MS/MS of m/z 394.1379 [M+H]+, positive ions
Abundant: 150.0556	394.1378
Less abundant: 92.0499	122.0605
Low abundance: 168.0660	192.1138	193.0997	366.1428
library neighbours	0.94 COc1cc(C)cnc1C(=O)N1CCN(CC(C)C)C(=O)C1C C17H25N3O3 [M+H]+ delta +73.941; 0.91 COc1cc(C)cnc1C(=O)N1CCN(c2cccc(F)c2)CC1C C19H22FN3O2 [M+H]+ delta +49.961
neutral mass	393.1300
formula	C19H18F3N3O3
precursor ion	C19H19F3N3O3+
neutral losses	CO (carbon monoxide) to 366.1428
rdbe	11
smiles	COc1cc(C)cnc1C(=O)N1CCNC(=O)C1c1ccc(C(F)(F)F)cc1
name	4-(3-methoxy-5-methylpyridine-2-carbonyl)-3-[4-(trifluoromethyl)phenyl]piperazin-2-one
instrument	Bruker timsTOF Pro 2
collision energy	20 eV
ccs	189.1
